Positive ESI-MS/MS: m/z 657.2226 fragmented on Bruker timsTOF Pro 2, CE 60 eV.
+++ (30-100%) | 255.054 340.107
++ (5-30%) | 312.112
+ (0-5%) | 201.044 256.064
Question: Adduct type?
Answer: [2M+Na]+
Question: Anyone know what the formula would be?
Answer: C16H16FN3O3
Question: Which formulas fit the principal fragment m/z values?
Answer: 340.107 C16H16FN3NaO3+; 312.112 C15H16FN3NaO2+; 255.054 C12H9FN2NaO2+
Question: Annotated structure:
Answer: CN1C(=O)CCCC1C(=O)Nc1nc(-c2ccccc2F)co1
Question: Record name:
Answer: N-[4-(2-fluorophenyl)-1,3-oxazol-2-yl]-1-methyl-6-oxopiperidine-2-carboxamide
